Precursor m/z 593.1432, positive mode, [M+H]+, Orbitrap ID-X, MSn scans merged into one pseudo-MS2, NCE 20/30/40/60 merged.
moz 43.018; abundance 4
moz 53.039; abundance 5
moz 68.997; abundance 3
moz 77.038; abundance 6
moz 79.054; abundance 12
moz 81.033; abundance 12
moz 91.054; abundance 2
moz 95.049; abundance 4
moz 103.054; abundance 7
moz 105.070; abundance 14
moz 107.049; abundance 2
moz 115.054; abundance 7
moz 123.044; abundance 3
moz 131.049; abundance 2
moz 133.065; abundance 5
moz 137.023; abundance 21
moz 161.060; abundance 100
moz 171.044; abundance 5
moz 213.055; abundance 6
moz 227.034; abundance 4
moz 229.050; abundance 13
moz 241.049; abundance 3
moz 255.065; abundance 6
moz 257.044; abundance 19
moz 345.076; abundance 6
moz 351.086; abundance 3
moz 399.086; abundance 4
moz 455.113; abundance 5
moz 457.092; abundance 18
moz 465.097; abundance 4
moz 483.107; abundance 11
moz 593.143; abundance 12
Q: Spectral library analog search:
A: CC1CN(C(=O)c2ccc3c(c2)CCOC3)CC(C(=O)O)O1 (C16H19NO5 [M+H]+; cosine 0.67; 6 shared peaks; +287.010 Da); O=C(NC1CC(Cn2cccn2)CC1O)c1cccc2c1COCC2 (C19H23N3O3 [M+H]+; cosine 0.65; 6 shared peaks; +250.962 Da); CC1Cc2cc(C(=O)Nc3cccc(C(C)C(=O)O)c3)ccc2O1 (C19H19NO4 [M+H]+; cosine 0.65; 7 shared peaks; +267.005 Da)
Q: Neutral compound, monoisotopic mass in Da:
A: 592.1369
Q: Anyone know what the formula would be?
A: C34H24O10
Q: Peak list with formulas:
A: 457.092 C26H17O8+, 257.044 C14H9O5+, 161.060 C10H9O2+, 137.023 C7H5O3+, 105.070 C8H9+
Q: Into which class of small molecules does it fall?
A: 2-arylbenzofuran flavonoids
Q: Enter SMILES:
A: CC12CC(c3ccc(O)cc3O1)C13OC1(c1ccc(O)cc1O)Oc1cc(-c4cc5ccc(O)cc5o4)cc(O)c1C3C2=O
Q: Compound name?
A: Mulberrofuran q
Q: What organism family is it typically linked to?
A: Moraceae
